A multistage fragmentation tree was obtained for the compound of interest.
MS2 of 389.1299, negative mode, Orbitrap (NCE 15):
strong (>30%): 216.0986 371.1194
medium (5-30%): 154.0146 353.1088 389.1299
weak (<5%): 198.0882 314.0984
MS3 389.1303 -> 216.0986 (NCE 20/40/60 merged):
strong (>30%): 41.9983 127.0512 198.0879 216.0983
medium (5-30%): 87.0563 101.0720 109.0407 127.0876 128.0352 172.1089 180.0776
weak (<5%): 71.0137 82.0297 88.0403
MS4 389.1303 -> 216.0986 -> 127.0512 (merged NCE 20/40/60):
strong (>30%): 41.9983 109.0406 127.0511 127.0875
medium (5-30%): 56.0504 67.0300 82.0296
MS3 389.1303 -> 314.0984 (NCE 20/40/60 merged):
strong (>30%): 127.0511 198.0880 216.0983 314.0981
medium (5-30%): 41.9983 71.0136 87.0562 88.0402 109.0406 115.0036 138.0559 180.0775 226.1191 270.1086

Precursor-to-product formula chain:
C14H21N4O9- -(C6H7NO5)-> C8H14N3O4- -(C3H7NO2)-> C5H7N2O2-
C14H21N4O9- -(C2H5NO2)-> C12H16N3O7-
Question: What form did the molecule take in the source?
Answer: [M-H]-
Question: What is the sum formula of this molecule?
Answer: C14H22N4O9
Question: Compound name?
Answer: Epitalon
Question: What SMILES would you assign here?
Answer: CC(N)C(=O)NC(CCC(=O)O)C(=O)NC(CC(=O)O)C(=O)NCC(=O)O
